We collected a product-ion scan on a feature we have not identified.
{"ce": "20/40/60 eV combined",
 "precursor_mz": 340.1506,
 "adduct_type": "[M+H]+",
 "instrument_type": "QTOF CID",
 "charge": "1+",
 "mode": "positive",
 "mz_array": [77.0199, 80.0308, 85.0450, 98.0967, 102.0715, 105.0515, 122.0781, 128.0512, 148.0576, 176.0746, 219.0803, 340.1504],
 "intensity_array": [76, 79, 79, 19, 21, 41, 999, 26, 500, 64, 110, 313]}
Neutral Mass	339.1428
Precursor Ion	C13H24F2N3O3S+
Formula	C13H23F2N3O3S
Smiles	CS(=O)(=O)N1CCC(CNC(=O)N2CCCC2C(F)F)CC1
